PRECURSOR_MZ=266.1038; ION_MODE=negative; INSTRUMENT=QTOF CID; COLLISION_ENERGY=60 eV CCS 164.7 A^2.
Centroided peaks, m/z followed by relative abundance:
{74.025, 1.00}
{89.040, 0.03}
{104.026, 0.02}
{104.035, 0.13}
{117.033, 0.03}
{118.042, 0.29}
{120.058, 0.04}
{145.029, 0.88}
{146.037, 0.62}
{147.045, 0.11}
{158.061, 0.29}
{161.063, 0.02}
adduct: [M-H]-
neutral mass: 267.1107
precursor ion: C13H16NO5-
fragments: 158.061 C10H8NO-; 146.037 C9H6O2-; 145.029 C9H5O2-; 118.042 C8H6O-; 74.025 C2H4NO2-
diagnostic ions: 74.025 = glycinate
formula: C13H17NO5
rdbe: 6
groups: carboxylic acid, amide, alcohol, methoxy, benzene ring
smiles: COc1cc(CC(=O)NC(CO)C(=O)O)ccc1C
